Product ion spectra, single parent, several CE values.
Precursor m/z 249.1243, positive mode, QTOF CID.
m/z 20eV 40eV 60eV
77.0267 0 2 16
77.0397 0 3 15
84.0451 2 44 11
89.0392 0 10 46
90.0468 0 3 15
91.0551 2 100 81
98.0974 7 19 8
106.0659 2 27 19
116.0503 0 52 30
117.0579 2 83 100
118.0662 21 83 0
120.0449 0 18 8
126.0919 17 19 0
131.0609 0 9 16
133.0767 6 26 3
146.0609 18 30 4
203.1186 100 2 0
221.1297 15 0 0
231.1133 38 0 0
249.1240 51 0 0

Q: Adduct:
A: [M+H]+
Q: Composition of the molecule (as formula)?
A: C13H16N2O3
Q: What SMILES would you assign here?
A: CC(C)N(C(=O)c1ccnc(C(=O)O)c1)C1CC1
